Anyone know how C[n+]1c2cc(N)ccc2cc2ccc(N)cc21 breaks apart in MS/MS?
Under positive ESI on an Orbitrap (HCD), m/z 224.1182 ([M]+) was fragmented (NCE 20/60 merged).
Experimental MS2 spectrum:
224.1184 : 100
209.0949 : 42
207.0919 : 3
182.0840 : 50
